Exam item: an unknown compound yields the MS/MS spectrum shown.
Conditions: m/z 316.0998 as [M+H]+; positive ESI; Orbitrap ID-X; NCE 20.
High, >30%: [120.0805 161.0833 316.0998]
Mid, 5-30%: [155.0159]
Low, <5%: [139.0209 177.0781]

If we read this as [M+H]+, the neutral should be 316.0998 - 1.0073 = 315.0925 Da.
25 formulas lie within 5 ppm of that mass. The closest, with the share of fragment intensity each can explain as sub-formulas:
C17H17NO3S -1.2 ppm, 100%
C11H18N5O2PS +2.0 ppm, 100%
C10H14FN7O2S +3.7 ppm, 100%
C14H18FNO4S -4.9 ppm, 100%
Rather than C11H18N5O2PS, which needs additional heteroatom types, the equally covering C17H17NO3S is selected (-1.2 ppm, RDBE 10).
With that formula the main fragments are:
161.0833 C10H11NO+, loss of C7H7O2S
155.0159 C7H7O2S+, loss of C10H11NO
120.0805 C8H10N+, loss of C9H8O3S
Identified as Cc1ccc(S(=O)(=O)CC(=O)N2CCc3ccccc32)cc1 (molecular formula C17H17NO3S).
